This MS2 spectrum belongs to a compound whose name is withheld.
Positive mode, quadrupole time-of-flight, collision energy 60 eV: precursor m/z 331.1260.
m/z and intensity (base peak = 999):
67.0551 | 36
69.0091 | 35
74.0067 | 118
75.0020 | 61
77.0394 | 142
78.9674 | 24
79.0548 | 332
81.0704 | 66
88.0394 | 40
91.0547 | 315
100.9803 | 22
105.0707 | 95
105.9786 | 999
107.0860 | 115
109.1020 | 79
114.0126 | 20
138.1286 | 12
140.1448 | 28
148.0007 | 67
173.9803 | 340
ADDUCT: [M+H]+
NEUTRAL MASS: 330.1184
PRECURSOR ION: C13H23N4O2S2+
FORMULA: C13H22N4O2S2
SMILES: CSc1nsc(NC(=O)N(C)CC2(O)CCCCCC2)n1
NAME: 1-[(1-hydroxycycloheptyl)methyl]-1-methyl-3-[3-(methylsulfanyl)-1,2,4-thiadiazol-5-yl]urea
